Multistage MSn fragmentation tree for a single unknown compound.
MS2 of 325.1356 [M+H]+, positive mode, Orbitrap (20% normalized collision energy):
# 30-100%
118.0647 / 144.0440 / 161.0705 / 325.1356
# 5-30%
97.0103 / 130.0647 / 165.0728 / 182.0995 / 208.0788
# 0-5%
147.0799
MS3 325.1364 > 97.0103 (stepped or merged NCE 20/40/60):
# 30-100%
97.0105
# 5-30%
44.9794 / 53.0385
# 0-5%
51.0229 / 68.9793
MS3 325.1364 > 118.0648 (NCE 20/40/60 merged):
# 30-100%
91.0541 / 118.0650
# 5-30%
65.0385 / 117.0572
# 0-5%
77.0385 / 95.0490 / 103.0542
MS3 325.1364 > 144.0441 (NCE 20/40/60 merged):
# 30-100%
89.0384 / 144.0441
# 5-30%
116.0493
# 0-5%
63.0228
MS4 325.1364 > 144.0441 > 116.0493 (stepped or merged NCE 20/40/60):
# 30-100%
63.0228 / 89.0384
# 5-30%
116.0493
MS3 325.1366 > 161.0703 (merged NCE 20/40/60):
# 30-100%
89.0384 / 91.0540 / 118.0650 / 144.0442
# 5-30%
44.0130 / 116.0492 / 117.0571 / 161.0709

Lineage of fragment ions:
C19H21N2OS+ -(C14H16N2O)-> C5H5S+
C19H21N2OS+ -(C11H13NOS)-> C8H8N+
C19H21N2OS+ -(C10H15NS)-> C9H6NO+ -(CO)-> C8H6N+
C19H21N2OS+ -(C10H12S)-> C9H9N2O+
What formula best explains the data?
C19H20N2OS
Output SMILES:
O=C(NCC1(c2ccsc2)CCCC1)c1cc2ccccc2[nH]1
